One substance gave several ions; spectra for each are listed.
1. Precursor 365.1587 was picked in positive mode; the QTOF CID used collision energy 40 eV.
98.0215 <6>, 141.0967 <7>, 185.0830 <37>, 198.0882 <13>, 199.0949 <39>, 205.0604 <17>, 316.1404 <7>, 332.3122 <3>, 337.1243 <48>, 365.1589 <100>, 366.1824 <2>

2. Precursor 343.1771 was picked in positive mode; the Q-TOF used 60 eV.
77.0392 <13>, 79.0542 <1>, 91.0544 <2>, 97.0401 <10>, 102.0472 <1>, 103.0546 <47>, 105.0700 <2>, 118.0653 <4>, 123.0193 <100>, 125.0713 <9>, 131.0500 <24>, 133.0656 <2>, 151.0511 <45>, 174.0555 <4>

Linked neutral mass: 342.1695 from 365.1587 as [M+Na]+; 342.1698 from 343.1771 as [M+H]+
Which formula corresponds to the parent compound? C18H22N4O3. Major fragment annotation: from the [M+H]+ precursor, 151.0511 C7H7N2O2+, 131.0500 C9H7O+, 123.0193 C5H3N2O2+, 103.0546 C8H7+, 77.0392 C6H5+. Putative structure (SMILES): CN(C)C(=O)c1cccc(CCNC(=O)c2cnn3c2OCCC3)c1.
